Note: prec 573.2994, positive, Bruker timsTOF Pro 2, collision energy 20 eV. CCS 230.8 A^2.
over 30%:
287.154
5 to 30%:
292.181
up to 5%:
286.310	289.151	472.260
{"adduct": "[2M+H]+", "neutral_mass": "286.1463", "formula": "C12H22N4O2S"}
